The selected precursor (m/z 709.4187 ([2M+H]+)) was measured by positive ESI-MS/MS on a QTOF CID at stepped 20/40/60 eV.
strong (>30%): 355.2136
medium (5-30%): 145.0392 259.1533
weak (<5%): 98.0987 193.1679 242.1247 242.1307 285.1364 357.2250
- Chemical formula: C20H26N4O2
- Annotated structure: CC1(CC(=O)NC2CCCCC2NC(=O)c2cnc3cc[nH]c3c2)CC1
- What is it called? rac-N-[(1R,2R)-2-[2-(1-methylcyclopropyl)acetamido]cyclohexyl]-1H-pyrrolo[3,2-b]pyridine-6-carboxamide
